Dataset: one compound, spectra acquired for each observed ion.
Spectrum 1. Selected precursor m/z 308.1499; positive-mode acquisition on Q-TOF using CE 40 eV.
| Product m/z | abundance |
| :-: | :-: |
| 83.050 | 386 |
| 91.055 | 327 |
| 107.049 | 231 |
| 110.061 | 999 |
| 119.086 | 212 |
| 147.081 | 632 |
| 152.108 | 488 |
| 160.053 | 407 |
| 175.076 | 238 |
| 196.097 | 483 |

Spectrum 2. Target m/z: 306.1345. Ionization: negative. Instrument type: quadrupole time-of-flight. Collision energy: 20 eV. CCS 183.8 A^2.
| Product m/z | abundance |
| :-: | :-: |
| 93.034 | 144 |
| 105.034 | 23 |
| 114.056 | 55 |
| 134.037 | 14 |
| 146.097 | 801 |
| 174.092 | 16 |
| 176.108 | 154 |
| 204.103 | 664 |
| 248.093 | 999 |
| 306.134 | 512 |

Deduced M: 307.1426 from 308.1499 as [M+H]+; 307.1418 from 306.1345 as [M-H]-.
1. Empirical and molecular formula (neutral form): C16H21NO5
2. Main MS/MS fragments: from the [M+H]+ precursor, 196.097 C10H14NO3+, 160.053 C10H8O2+, 152.108 C9H14NO+, 147.081 C10H11O+, 110.061 C6H8NO+
3. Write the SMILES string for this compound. OC(C)(C)C(Oc1ccccc1)C(=O)N1CC(C)(C(=O)O)C1
